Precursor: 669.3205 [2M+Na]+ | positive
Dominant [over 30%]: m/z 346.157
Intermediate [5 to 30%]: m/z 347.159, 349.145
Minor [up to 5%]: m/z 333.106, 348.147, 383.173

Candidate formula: C16H25N3O2S
Instrument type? Bruker timsTOF Pro 2
Energy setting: 20 eV
CCS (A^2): 257.3
